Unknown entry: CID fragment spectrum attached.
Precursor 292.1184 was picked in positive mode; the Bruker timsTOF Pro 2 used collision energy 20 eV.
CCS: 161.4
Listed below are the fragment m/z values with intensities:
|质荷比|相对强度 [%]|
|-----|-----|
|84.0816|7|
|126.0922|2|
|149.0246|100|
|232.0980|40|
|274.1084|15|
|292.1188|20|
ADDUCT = [M+H]+
FORMULA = C15H17NO5
SMILES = O=C(O)CC1CCCCN1C(=O)c1cccc2c1OCO2
